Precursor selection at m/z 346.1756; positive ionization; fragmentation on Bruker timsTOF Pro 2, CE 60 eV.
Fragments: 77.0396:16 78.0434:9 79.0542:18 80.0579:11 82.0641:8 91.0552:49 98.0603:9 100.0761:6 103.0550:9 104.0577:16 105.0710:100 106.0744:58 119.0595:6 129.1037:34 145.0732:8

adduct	[M+H]+
formula	C18H23N3O4
rdbe	9
groups	amide, methoxy, benzene ring, morpholine
smiles	COc1ccccc1CCC(=O)N1CCOC(C)C1c1nc(C)no1
name	3-(2-methoxyphenyl)-1-[(2R,3S)-2-methyl-3-(3-methyl-1,2,4-oxadiazol-5-yl)morpholin-4-yl]propan-1-one
